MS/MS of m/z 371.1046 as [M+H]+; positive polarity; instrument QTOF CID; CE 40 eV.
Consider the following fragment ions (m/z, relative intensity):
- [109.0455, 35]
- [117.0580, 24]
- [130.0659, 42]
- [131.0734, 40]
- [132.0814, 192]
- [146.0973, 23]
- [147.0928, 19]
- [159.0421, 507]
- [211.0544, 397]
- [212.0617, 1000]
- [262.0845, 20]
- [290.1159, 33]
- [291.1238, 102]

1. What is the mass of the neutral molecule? 370.0963
2. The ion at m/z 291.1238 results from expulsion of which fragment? H2NO2S
3. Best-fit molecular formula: C17H17F3N2O2S
4. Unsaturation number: 9
5. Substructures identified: aniline nitrogen, sulfonamide, benzene ring, trifluoromethyl
6. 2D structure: NS(=O)(=O)c1ccc2c(c1)N(Cc1ccccc1C(F)(F)F)CCC2
